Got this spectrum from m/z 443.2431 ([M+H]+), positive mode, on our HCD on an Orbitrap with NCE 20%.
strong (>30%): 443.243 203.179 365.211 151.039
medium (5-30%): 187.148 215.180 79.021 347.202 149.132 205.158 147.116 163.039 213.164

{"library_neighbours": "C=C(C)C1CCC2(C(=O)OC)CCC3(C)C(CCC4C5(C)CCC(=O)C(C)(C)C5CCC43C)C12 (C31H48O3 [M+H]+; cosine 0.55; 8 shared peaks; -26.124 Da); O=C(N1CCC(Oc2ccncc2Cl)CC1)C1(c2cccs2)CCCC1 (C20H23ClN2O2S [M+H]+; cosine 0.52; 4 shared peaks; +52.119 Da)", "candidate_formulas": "C22H31ClN8 (-0.4 ppm), C26H34O6 (+0.6 ppm), C20H35FN6S2 (+2.2 ppm), C20H36F2O8 (-4.5 ppm), C17H33F3N6O2S (+4.6 ppm); 58 CHNOPSFCl formulas within 5 ppm", "formula": "C26H34O6", "class": "Lipids and lipid-like molecules > Steroids and steroid derivatives > Steroid lactones", "np_class": "Terpenoids; Steroids; Bufadienolides", "name": "Cinobufagin", "smiles": "c1(C2C(OC(C)=O)C3OC34C3CCC5CC(O)CCC5(C)C3CCC24C)ccc(=O)oc1", "reported_from": "Bufo bufo, Bufo gargarizans"}
